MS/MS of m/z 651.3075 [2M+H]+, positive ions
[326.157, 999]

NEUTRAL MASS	325.1489
FORMULA	C17H21F2NO3
FRAGMENTS	326.157 C17H22F2NO3+
INSTRUMENT	Bruker timsTOF Pro 2
COLLISION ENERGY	20 eV
CCS	240.8
